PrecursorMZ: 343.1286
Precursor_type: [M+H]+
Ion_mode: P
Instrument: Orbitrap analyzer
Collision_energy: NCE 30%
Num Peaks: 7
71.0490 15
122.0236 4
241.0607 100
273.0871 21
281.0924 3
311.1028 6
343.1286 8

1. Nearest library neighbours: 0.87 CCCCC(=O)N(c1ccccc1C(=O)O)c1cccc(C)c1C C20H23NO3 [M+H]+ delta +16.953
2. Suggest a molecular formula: C18H18N2O5
3. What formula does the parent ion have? C18H19N2O5+
4. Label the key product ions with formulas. 311.1028 C17H15N2O4+; 273.0871 C14H13N2O4+; 241.0607 C13H9N2O3+; 122.0236 C6H4NO2+; 71.0490 C4H7O+
5. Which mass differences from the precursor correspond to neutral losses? CH4O (methanol) to 311.1028
6. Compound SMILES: COC(=O)c1ccccc1NC(=O)c1ccnc(OC2CCOC2)c1
